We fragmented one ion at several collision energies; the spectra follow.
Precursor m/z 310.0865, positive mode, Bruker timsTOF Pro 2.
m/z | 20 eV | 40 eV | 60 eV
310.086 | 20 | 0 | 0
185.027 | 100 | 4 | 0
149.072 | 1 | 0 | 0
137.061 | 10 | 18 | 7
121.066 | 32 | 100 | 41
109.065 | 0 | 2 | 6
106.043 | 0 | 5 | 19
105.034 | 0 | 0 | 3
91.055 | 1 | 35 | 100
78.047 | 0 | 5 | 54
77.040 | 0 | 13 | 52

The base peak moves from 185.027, C8H9O3S+, at the lowest energy to 91.055, C7H7+, at the highest.
ADDUCT: [M+H]+
FORMULA: C13H15N3O4S
SMILES: c1c(OC)ccc(S(=O)(=O)Nc2nnc(C3CC3)o2)c1C
NAME: N-(5-cyclopropyl-1,3,4-oxadiazol-2-yl)-4-methoxy-2-methylbenzene-1-sulfonamide
